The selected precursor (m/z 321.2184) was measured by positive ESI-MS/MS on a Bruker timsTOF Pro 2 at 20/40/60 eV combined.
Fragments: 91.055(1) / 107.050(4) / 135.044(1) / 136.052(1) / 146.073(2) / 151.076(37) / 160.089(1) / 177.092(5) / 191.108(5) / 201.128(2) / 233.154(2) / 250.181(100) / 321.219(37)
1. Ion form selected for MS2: [M+H]+
2. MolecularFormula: C18H28N2O3
3. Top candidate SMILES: COc1ccc(CCC2CCCCN2C(=O)C(C)N)cc1OC
4. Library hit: 2-amino-1-{2-[2-(3,4-dimethoxyphenyl)ethyl]piperidin-1-yl}propan-1-one
